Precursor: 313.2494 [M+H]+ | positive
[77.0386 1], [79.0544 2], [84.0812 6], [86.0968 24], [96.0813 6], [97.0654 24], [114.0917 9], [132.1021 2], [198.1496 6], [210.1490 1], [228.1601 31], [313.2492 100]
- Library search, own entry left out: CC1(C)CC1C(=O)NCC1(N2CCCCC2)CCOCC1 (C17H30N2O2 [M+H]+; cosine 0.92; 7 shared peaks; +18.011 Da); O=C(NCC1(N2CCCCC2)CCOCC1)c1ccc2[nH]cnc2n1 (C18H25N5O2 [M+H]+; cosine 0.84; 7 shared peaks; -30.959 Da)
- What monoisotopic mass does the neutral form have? 312.2413
- Formulas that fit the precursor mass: C17H32N2O3 (+2.7 ppm), C15H29FN6 (-5.3 ppm), C17H32F4 (-6.1 ppm), C10H29FN8O2 (+7.6 ppm); 5 CHNOPSFCl formulas within 10 ppm
- Deduce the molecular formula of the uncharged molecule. C17H32N2O3
- Structure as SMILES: C(=O)(NCC1(N2CCCCC2)CCOCC1)C(O)C(C)CC
- Instrument: Bruker timsTOF Pro 2
- Energy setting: stepped 20/40/60 eV
- Collision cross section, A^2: 176.0
